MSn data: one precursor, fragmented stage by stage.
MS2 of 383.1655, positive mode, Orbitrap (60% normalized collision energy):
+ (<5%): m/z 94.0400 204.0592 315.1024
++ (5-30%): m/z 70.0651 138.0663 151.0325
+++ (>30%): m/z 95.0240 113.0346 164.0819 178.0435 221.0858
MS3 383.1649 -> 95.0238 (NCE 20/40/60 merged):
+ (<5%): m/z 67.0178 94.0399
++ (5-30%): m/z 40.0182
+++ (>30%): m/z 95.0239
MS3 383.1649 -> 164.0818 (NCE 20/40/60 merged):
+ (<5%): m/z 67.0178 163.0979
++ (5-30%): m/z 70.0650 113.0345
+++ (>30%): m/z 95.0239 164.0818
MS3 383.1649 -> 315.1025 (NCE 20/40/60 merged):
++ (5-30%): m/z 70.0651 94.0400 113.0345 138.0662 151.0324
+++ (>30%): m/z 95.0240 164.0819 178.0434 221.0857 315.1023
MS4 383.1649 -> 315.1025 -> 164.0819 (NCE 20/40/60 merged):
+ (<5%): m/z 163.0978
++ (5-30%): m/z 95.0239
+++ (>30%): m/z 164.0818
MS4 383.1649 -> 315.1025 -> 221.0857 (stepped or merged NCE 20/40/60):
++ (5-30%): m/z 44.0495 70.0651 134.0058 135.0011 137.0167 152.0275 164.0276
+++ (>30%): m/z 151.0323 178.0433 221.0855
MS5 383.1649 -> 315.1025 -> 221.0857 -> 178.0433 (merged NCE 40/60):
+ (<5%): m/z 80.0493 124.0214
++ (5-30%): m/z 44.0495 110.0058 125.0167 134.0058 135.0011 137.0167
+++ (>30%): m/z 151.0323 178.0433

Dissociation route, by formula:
C19H23N6OS+ -(C15H20N4S)-> C4H3N2O+
C19H23N6OS+ -(C11H13N3S)-> C8H10N3O+
C19H23N6OS+ -(C5H8)-> C14H15N6OS+ -(C6H5N3S)-> C8H10N3O+
C19H23N6OS+ -(C5H8)-> C14H15N6OS+ -(C4H2N2O)-> C10H13N4S+ -(C2H5N)-> C8H8N3S+
1. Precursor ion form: [M+H]+
2. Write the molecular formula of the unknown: C19H22N6OS
3. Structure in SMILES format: O=C(c1ccnn1C1CCCC1)N1CCN(c2ncnc3ccsc23)CC1
4. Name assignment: 1-(1-cyclopentyl-1H-pyrazole-5-carbonyl)-4-{thieno[3,2-d]pyrimidin-4-yl}piperazine
